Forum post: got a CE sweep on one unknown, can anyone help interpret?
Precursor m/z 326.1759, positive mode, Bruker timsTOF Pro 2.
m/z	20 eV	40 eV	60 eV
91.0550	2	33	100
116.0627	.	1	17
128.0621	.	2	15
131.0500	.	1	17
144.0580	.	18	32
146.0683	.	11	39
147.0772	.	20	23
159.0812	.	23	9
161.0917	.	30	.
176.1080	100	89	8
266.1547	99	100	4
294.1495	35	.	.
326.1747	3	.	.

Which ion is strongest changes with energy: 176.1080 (C11H14NO+) at the low end, 91.0550 (C7H7+) at the high end.
What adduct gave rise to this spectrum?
[M+H]+
Which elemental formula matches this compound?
C20H23NO3
Molecule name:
2-methoxy-1-(7-methoxy-2,3,4,5-tetrahydro-1H-3-benzazepin-3-yl)-2-phenylethan-1-one
Annotation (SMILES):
COc1ccc2c(c1)CCN(C(=O)C(OC)c1ccccc1)CC2
